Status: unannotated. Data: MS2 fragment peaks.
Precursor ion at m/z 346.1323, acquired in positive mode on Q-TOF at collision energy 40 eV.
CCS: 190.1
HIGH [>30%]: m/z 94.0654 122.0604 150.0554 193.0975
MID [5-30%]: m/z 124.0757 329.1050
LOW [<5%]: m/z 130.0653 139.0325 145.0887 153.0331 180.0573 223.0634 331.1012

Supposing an [M+H]+ ion, M works out to 346.1323 - 1.0073 = 345.1250 Da.
Mass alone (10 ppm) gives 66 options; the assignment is C18H20ClN3O2, error +1.8 ppm, RDBE 10.
Formulas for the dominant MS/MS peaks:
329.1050 C18H18ClN2O2+, loss of ammonia (H3N)
193.0975 C10H13N2O2+, loss of C8H8ClN
150.0554 C8H8NO2+, loss of C10H13ClN2
124.0757 C7H10NO+, loss of C11H11ClN2O
122.0604 C7H8NO+, loss of C11H13ClN2O
94.0654 C6H8N+, loss of C12H13ClN2O2
Annotation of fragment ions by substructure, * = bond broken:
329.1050 *CCN(C(=O)c1oc(C2CC2)nc1C)C(C*)c1cccc(Cl)c1
193.0975 *CCN(*)C(=O)c1oc(C2CC2)nc1C
150.0554 *C(=O)c1oc(C2CC2)nc1C
124.0757 *c1oc(C2CC2)nc1C
We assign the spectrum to 2-(3-chlorophenyl)-1-(2-cyclopropyl-4-methyl-1,3-oxazole-5-carbonyl)piperazine, formula C18H20ClN3O2, SMILES Cc1nc(C2CC2)oc1C(=O)N1CCNCC1c1cccc(Cl)c1.
